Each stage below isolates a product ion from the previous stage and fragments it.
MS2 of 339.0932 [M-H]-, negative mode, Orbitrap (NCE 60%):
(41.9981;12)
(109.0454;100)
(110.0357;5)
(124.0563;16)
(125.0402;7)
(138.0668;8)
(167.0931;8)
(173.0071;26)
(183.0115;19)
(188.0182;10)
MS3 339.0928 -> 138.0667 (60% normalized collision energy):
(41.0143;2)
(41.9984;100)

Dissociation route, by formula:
C14H16FN4O3S- -(C8H8FNO2S)-> C6H8N3O-
FORMULA: C14H17FN4O3S
SMILES: Cc1cc(F)cc(S(=O)(=O)N2CCCC(c3n[nH]c(=O)[nH]3)C2)c1
